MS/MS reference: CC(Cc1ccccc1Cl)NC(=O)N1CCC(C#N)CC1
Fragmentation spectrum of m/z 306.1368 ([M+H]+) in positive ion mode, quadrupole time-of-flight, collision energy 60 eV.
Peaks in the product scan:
-----
67.054 0.09
89.039 0.17
94.065 0.24
99.000 0.07
125.016 1.00
-----
CCS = 169.9
